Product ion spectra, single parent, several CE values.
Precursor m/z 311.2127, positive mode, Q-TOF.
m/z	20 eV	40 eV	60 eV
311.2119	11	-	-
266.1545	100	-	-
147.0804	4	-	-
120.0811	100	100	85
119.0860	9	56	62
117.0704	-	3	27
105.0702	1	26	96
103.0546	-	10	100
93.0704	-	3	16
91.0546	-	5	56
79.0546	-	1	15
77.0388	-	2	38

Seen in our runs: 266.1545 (C18H20NO+) tops the low-energy scan, 103.0546 (C8H7+) tops the high-energy scan.
Question: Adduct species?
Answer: [M+H]+
Question: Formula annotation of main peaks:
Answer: 266.1545 C18H20NO+, 120.0811 C8H10N+, 119.0860 C9H11+, 117.0704 C9H9+, 105.0702 C8H9+, 103.0546 C8H7+, 93.0704 C7H9+, 91.0546 C7H7+
Question: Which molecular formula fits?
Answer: C20H26N2O
Question: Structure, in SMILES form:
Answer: Cc1cccc(CCC(=O)NCC(c2ccccc2)N(C)C)c1
